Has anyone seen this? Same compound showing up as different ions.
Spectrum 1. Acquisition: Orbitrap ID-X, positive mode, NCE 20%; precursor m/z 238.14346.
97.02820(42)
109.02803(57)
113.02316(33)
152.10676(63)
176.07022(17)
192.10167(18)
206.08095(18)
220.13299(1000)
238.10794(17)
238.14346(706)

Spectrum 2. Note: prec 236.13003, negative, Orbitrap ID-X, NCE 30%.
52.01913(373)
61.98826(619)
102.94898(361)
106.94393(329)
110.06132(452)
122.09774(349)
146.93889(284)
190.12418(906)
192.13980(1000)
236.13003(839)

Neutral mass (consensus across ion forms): 237.1362 from 238.14346 as [M+H]+, 237.1373 from 236.13003 as [M-H]-
Question: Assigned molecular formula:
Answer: C13H19NO3
Question: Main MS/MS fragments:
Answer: from the [M-H]- precursor, 192.13980 C12H18NO-; 190.12418 C12H16NO-; 122.09774 C8H12N-; 110.06132 C6H8NO-; 52.01913 C3H2N-
Question: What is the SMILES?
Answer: O=C(O)C1(C(=O)N2CC3CCCCC3C2)CC1
